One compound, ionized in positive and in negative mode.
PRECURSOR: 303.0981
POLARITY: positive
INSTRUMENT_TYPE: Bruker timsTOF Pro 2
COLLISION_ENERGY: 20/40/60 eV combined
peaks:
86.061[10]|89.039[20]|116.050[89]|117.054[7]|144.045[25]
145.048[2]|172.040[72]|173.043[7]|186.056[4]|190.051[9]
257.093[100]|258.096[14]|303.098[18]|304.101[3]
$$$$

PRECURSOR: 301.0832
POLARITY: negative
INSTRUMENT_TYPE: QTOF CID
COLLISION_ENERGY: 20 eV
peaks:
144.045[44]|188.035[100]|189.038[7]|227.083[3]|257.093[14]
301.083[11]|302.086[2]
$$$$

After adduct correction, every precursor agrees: 302.0908 from 303.0981 as [M+H]+, 302.0905 from 301.0832 as [M-H]-.
Empirical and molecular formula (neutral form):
C15H14N2O5
Fragmentation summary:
from the [M-H]- precursor, 257.093 C14H13N2O3-; 227.083 C13H11N2O2-; 144.045 C9H6NO-
Identify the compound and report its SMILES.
O=C(O)C1COCCN1C(=O)c1coc(-c2ccccc2)n1
